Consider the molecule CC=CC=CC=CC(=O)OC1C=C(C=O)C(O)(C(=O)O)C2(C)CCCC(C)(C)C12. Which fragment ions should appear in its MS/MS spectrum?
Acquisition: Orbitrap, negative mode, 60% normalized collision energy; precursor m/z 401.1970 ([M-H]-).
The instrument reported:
high (over 30%):
219.138 [C14H19O2-]; 137.060 [C8H9O2-]; 93.071 [C7H9-]
mid (5 to 30%):
175.113 [C12H15O-]; 201.128 [C14H17O-]; 191.144 [C13H19O-]; 135.044 [C8H7O2-]; 203.107 [C13H15O2-]
